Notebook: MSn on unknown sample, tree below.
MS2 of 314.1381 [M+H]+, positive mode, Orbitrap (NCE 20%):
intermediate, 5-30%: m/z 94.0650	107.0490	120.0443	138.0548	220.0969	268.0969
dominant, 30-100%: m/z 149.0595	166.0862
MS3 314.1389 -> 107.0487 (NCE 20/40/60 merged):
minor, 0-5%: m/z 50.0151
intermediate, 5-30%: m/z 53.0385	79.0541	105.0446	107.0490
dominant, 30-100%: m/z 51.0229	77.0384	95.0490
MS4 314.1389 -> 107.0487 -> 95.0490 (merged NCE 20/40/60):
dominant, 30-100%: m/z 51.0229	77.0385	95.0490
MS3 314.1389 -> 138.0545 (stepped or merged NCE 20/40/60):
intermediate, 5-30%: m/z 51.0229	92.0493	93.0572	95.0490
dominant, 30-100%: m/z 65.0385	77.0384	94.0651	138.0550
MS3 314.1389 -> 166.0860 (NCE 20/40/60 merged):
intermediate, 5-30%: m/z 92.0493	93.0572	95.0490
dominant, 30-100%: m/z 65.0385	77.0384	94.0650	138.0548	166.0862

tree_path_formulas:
C18H20NO4+ -(C11H13NO3)-> C7H7O+ -(C)-> C6H7O+
C18H20NO4+ -(C11H12O2)-> C7H8NO2+
C18H20NO4+ -(C9H8O2)-> C9H12NO2+
- Assigned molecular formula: C18H19NO4
- What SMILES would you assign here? CCOC(=O)c1cccc(NC(=O)CCOc2ccccc2)c1
- Which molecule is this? ethyl 3-(3-phenoxypropanoylamino)benzoate
